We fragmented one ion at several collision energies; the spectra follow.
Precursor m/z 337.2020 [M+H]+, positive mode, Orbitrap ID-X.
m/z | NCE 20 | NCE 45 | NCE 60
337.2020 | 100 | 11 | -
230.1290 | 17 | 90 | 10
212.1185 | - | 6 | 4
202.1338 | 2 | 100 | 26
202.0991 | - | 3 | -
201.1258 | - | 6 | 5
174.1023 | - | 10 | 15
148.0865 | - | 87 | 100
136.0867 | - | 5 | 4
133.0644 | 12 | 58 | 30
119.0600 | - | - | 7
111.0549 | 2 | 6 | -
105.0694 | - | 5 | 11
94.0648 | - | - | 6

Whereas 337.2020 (C20H25N4O+) is the most intense fragment under gentle conditions, 148.0865 (C8H10N3+) prevails under harsh ones.
Q: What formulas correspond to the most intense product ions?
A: 230.1290 C13H16N3O+, 202.1338 C12H16N3+, 174.1023 C10H12N3+, 148.0865 C8H10N3+, 133.0644 C9H9O+
Q: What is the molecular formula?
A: C20H24N4O
Q: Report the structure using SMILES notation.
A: Cc1cccc(NC(=O)C2CCN(c3ccc(C4CC4)nn3)CC2)c1
